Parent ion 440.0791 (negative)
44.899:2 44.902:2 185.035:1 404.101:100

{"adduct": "[M+Cl]-", "candidate_formulas": "C20H15F4N3O2 (-0.8 ppm), C15H27ClF2NO3PS (-2.2 ppm), C12H23Cl2F2N7S (+4.0 ppm); 82 CHNOPSFCl formulas within 5 ppm", "formula": "C20H15F4N3O2", "smiles": "CC(O)(Cn1ccc2cc(F)ccc21)C(=O)Nc1ccc(C#N)c(C(F)(F)F)c1", "name": "(R)-UT-155", "instrument": "Orbitrap ID-X", "collision_energy": "NCE 15"}
